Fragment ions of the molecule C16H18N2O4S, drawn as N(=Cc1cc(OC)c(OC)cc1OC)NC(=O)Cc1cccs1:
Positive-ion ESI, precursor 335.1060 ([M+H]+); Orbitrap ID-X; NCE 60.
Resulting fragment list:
strong (>30%): 97.0104 164.0341 179.0575
medium (5-30%): 109.0282 139.0752 150.0675 152.0466 167.0703
